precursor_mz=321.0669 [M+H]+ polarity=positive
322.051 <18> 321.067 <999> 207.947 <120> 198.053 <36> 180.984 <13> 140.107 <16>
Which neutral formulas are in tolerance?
C10H10F6N2O3 (+0.2 ppm), C12H17ClN2O4S (-0.4 ppm), C8H7F3N8O3 (+0.9 ppm); 44 CHNOPSFCl formulas within 5 ppm
Proposed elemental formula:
C12H17ClN2O4S
Elemental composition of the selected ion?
C12H18ClN2O4S+
Total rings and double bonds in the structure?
5
Predicted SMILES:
CCC1CCCN(C(=O)c2cc(S(N)(=O)=O)oc2Cl)C1
Which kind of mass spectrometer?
Orbitrap ID-X
Energy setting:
NCE 20
